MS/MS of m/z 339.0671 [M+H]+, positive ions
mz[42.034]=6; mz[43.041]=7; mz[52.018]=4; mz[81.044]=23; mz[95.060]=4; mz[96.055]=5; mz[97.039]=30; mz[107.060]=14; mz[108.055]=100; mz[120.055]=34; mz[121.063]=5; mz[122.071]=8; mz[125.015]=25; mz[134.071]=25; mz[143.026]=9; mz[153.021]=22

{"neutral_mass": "338.0604", "formula": "C14H15ClN4O2S", "precursor_ion": "C14H16ClN4O2S+", "smiles": "C1C(NS(=O)(=O)c2ccc(C)c(Cl)c2)CN1c1cnccn1", "instrument": "Orbitrap ID-X", "collision_energy": "NCE 60"}
